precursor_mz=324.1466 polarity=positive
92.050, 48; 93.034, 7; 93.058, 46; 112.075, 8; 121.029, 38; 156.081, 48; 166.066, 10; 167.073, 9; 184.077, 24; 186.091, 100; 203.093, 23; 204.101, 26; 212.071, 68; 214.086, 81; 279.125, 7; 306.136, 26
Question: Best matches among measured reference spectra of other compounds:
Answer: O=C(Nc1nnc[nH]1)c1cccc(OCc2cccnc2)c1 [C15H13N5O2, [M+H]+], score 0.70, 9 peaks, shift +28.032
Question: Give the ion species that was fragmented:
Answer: [M+H]+
Question: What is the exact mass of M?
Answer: 323.1382
Question: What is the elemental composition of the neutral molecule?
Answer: C17H17N5O2
Question: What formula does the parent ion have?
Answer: C17H18N5O2+
Question: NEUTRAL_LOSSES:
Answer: H2O (water) to 306.136
Question: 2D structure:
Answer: Cc1nc(NC(=O)c2cccc(OCc3cccnc3)c2)nn1C
Question: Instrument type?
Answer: Bruker timsTOF Pro 2
Question: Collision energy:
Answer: 40 eV
